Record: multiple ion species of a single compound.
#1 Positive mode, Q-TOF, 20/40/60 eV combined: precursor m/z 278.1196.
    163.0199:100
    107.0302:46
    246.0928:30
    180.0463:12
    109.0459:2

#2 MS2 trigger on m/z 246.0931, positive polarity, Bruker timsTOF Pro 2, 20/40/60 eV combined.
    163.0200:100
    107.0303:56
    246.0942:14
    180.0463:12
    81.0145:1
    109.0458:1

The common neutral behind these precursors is 277.1123 from 278.1196 as [M+H]+, 277.1120 from 246.0931 as [M+H-CH3OH]+.
1. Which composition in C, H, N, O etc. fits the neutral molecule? C15H16FNO3
2. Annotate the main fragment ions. from the [M+H]+ precursor, 246.0928 C14H13FNO2+, 180.0463 C9H7FNO2+, 163.0199 C9H4FO2+, 107.0302 C7H4F+
3. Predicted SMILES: COC1(CNC(=O)c2cc3cc(F)ccc3o2)CCC1
